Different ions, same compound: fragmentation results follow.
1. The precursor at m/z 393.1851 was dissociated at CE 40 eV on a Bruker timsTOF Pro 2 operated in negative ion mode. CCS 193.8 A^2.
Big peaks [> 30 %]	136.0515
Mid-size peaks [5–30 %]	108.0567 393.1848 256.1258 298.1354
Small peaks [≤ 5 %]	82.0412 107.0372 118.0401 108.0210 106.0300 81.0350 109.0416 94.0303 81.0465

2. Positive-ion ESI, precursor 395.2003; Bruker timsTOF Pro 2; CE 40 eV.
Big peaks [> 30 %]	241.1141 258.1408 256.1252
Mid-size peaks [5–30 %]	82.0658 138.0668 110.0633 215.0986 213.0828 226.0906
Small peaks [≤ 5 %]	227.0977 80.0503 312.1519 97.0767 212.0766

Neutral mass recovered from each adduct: 394.1924 from 393.1851 as [M-H]-, 394.1930 from 395.2003 as [M+H]+.
1. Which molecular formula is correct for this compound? C21H23FN6O
2. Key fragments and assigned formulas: from the [M+H]+ precursor, 258.1408 C15H17FN3+; 256.1252 C15H15FN3+; 241.1141 C15H14FN2+; 138.0668 C6H8N3O+; 82.0658 C5H8N+
3. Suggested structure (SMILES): O=C(CCCc1c[nH]nn1)N1CCC(c2nccc(-c3ccc(F)cc3)n2)CC1
